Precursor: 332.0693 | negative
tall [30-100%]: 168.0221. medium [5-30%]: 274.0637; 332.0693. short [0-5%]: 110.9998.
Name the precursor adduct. [M-H]-
Anyone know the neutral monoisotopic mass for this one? 333.0768
Candidate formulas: C17H16ClNO4 (-0.6 ppm), C15H13ClFN5O (-8.1 ppm), C7H15Cl2F2N9 (-8.9 ppm); 79 CHNOPSFCl formulas within 10 ppm
Formula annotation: C17H16ClNO4
For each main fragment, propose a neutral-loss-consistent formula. 274.0637 C15H13ClNO2-, 168.0221 C8H7ClNO-, 110.9998 C6H4Cl-
RDBE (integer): 10
Structure, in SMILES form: CN(Cc1ccc(OCC(=O)O)cc1)C(=O)c1ccccc1Cl
Instrument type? Bruker timsTOF Pro 2
CE: 20 eV
CCS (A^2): 184.4
